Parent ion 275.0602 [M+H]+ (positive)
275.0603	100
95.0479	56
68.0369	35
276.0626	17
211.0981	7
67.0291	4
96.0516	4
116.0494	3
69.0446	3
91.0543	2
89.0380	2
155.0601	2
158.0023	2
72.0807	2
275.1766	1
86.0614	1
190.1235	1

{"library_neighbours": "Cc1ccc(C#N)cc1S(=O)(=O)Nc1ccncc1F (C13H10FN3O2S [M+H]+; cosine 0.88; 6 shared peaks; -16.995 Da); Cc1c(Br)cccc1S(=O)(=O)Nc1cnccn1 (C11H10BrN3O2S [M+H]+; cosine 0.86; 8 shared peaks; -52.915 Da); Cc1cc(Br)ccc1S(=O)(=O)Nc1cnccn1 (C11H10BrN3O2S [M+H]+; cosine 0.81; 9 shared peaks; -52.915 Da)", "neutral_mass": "274.0524", "candidate_formulas": "C12H10N4O2S (+1.7 ppm), C10H12FN2O4P (+3.8 ppm), C10H15N2O3PS (-4.3 ppm); 43 CHNOPSFCl formulas within 10 ppm", "formula": "C12H10N4O2S", "groups": "nitrile; sulfonamide; benzene ring", "smiles": "Cc1cc(C#N)ccc1S(=O)(=O)Nc1cnccn1", "instrument": "Bruker timsTOF Pro 2", "collision_energy": "20/40/60 eV combined", "ccs": "167.7"}
